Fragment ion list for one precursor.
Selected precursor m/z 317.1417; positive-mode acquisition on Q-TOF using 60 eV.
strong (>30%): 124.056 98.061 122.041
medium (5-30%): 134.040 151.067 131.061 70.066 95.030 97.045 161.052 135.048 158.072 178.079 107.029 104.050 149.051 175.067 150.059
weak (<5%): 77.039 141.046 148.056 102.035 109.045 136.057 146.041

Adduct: [M+H]+
Which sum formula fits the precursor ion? C16H18FN4O2+
Which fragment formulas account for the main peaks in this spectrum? 178.079 C9H9FN3+, 161.052 C9H6FN2+, 109.045 C7H6F+, 98.061 C5H8NO+, 97.045 C6H6F+, 95.030 C6H4F+, 70.066 C4H8N+
Determine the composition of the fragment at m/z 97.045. C6H6F+
Composition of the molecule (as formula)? C16H17FN4O2
What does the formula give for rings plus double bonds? 10
Any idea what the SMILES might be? O=C(CC1CCCC(=O)N1)Nc1cnn(-c2ccccc2F)c1
